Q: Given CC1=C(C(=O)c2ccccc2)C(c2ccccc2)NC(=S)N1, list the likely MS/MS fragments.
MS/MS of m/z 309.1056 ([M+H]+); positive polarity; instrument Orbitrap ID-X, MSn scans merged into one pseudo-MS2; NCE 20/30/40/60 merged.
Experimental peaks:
**>30%** 152.0619 165.0698 167.0854 250.1226
**5-30%** 51.0229 77.0385 95.0490 105.0333 128.0619 150.0462 166.0776 233.0961 309.1054
**<5%** 115.0541 141.0697 151.0541
